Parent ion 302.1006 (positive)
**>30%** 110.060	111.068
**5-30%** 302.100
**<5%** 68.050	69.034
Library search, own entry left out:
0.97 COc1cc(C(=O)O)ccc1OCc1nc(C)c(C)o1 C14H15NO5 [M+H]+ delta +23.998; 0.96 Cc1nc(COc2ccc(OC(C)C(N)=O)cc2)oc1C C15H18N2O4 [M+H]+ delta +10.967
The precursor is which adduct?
[M+H]+
What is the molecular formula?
C14H14F3NO3
Give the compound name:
4,5-dimethyl-2-{[4-(2,2,2-trifluoroethoxy)phenoxy]methyl}-1,3-oxazole
Structural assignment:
Cc1nc(COc2ccc(OCC(F)(F)F)cc2)oc1C
Which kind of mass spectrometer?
Bruker timsTOF Pro 2
Which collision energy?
20/40/60 eV combined
Collision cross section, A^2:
171.0
